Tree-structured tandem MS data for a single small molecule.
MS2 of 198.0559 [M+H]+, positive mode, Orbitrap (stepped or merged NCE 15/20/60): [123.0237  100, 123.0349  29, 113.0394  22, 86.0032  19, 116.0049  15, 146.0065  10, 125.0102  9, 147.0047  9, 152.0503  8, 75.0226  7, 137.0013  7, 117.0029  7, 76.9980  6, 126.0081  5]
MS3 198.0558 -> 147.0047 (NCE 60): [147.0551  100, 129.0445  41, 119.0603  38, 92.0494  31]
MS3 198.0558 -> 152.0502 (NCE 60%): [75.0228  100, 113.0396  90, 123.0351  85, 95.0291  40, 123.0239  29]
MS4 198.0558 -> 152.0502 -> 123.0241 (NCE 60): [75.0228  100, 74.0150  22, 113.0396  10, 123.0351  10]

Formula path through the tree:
C9H9FNO3+ -(CH2O2)-> C8H7FNO+ -(CH3N)-> C7H4FO+
Q: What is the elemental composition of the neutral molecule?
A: C9H8FNO3
Q: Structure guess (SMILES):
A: c1ccc(C(=O)NCC(=O)O)c(F)c1
